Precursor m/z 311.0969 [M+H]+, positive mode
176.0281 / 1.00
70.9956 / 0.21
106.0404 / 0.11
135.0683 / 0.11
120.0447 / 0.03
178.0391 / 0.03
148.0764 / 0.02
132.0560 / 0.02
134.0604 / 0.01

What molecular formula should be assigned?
C16H14N4OS
Structure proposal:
c1cnc(-c2nc(CN3CCOc4ccccc43)cs2)nc1
MS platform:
Bruker timsTOF Pro 2
Energy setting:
40 eV
CCS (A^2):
167.1
